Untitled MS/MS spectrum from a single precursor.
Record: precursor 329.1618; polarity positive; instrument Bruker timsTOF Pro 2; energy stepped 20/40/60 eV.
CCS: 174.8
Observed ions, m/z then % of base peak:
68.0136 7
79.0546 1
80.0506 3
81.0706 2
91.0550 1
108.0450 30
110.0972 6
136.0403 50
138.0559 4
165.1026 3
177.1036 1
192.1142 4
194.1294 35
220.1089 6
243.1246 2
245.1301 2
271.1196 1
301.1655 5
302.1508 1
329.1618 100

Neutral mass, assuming [M+H]+: 329.1618 - 1.0073 = 328.1545 Da.
The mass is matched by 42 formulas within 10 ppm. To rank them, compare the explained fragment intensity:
C10H20N10OS +0.9 ppm, 100%
C15H25N2O4P -2.0 ppm, 100%
C17H20N4O3 +3.0 ppm, 100%
Parsimony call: C17H20N4O3 (+3.0 ppm, RDBE 10) beats C10H20N10OS, which covers the fragments equally but needs more heteroatom kinds.
Reading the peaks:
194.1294 C10H16N3O+, loss of C7H5NO2
136.0403 C7H6NO2+, loss of C10H15N3O
110.0972 C7H12N+, loss of C10H9N3O3
108.0450 C6H6NO+, loss of C11H15N3O2
68.0136 C3H2NO+, loss of C14H19N3O2
Hence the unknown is Cc1noc(C23CCCC2CN(C(=O)c2conc2C2CC2)C3)n1, corresponding to C17H20N4O3.
